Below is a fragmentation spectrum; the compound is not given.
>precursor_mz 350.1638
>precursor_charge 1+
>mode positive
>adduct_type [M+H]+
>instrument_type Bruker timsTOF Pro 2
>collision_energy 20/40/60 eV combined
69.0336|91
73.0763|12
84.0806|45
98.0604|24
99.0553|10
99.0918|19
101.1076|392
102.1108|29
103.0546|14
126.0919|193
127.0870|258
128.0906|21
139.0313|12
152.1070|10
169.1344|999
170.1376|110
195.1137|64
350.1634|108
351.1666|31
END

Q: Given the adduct [M+H]+, what is the neutral mass? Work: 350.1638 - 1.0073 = 349.1565 Da.
Q: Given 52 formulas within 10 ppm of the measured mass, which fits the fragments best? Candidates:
C14H25FN3O4P -0.4 ppm, 92%
C13H21F2N5O4 +1.0 ppm, 92%
C18H24ClN3O2 +2.3 ppm, 92%
C17H24N3O3P +2.9 ppm, 92%
C16H20FN5O3 +4.3 ppm, 92%
Fragment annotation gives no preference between C18H24ClN3O2 and C13H21F2N5O4; C18H24ClN3O2 is the formula (+2.3 ppm, RDBE 8).
Working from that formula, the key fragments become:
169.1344 C9H17N2O+, loss of C9H8ClNO
127.0870 C6H11N2O+, loss of C12H14ClNO
126.0919 C7H12NO+, loss of C11H13ClN2O
101.1076 C5H13N2+, loss of C13H12ClNO2
69.0336 C4H5O+, loss of C14H20ClN3O
Observed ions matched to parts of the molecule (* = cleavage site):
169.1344 *N1CCCN(C(=O)C2CC2)CC1
101.1076 *N1CCCN(*)CC1
69.0336 *C(=O)C1CC1
Structure: Clc1ccccc1CCNC(=O)N1CCCN(C(=O)C2CC2)CC1 (C18H24ClN3O2).
